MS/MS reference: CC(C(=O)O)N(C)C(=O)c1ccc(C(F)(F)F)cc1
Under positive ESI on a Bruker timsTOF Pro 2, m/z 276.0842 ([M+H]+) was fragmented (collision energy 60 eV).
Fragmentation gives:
75.0236 : 3% / 95.0298 : 15% / 125.0205 : 9% / 145.0264 : 100% C7H4F3+ /
173.0263 : 5%
